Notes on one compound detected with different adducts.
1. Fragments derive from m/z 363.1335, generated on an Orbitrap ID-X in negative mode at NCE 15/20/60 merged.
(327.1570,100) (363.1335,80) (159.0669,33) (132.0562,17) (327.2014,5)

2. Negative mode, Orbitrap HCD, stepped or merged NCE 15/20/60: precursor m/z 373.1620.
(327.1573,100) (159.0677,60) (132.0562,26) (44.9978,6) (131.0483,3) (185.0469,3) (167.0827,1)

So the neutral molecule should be 328.1641 from 363.1335 as [M+Cl]-; 328.1638 from 373.1620 as [M+HCOO]-.
Which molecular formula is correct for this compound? C16H20N6O2. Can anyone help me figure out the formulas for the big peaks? from the [M+HCOO]- precursor, 327.1573 C16H19N6O2-, 159.0677 C8H7N4-. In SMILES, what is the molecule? CN1CC(CCNC(=O)Nc2cnn(-c3ccncc3)c2)CC1=O.
